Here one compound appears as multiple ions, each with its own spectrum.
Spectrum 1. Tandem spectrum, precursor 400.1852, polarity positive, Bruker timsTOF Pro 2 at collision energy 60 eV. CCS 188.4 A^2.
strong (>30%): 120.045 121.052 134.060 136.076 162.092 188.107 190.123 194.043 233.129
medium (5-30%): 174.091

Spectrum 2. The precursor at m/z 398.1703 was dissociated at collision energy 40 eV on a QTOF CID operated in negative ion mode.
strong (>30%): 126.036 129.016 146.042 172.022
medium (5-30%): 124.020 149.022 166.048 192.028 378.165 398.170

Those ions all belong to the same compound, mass 399.1779 from 400.1852 as [M+H]+; 399.1776 from 398.1703 as [M-H]-.
1. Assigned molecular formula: C19H24F3N3O3
2. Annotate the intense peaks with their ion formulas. from the [M+H]+ precursor, 233.129 C13H17N2O2+; 188.107 C12H14NO+; 136.076 C8H10NO+; 121.052 C7H7NO+; 120.045 C7H6NO+
3. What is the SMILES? COc1ccccc1N1CCC(CNC(=O)C2CCC(C(F)(F)F)NC2=O)C1
